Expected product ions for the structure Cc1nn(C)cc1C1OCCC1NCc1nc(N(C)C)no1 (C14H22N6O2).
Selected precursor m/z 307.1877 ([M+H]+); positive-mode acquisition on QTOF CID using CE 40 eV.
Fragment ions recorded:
moz = [97.0768,109.0766,123.0923,133.0764,135.0915,137.0715,147.0922,148.0899,164.1187,165.1063,176.1178,244.1199];
ab = [9,100,21,13,11,13,12,9,17,12,11,21];
Ion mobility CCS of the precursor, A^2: 167.9
